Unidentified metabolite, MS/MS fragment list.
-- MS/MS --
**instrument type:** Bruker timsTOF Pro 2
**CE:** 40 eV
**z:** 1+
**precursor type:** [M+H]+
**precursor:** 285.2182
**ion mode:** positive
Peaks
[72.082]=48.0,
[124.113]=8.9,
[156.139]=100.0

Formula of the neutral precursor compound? C15H28N2O3. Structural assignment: COCC1CCCN(C(C)C(=O)NCC2CCCO2)C1.
